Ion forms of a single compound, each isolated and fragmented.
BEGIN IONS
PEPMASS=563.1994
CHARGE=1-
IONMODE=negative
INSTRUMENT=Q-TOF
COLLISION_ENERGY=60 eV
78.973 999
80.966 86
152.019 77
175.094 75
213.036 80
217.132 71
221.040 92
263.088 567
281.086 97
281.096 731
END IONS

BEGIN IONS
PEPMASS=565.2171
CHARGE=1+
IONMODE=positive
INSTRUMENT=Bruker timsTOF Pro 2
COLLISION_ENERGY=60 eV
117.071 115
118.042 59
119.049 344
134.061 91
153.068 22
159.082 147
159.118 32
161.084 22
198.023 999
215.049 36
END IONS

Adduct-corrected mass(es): 282.1033 from 563.1994 as [2M-H]-; 282.1049 from 565.2171 as [2M+H]+.
1. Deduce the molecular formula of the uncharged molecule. C13H18N2O3S
2. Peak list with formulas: from the [2M-H]- precursor, 281.096 C13H17N2O3S-, 152.019 C7H6NOS-, 78.973 HNO2S-
3. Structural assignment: C=CCC(C)NC(=O)c1cccc(CS(N)(=O)=O)c1
4. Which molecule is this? N-(pent-4-en-2-yl)-3-(sulfamoylmethyl)benzamide
